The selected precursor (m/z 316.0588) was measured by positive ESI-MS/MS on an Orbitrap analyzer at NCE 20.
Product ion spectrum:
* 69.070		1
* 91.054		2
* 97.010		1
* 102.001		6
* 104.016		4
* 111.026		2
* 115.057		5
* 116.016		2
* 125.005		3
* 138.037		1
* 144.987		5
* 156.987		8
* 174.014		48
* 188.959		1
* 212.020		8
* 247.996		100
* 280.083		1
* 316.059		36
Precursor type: [M+H]+
Elemental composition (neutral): C14H18ClNOS2
Assigned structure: O=C(CSC1CCCC1)N1CCc2sc(Cl)cc2C1
